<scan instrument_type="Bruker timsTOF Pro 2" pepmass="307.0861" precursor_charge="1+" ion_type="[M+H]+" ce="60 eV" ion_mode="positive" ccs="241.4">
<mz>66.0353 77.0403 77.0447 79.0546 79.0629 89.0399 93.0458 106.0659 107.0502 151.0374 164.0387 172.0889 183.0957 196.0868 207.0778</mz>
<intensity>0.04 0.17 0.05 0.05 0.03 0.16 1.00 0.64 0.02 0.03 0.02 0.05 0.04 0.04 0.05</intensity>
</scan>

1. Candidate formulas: C13H14N4O3S (+0.5 ppm), C16H10F4N2 (+2.7 ppm), C15H15ClN2O3 (+5.6 ppm), C10H13ClF2N6O (-6.3 ppm), C9H20ClFN2O4S (-9.2 ppm); 66 CHNOPSFCl formulas within 10 ppm
2. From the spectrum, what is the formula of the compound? C13H14N4O3S
3. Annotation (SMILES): Cc1cnc(C(=O)Nc2ccc(CS(N)(=O)=O)cc2)cn1
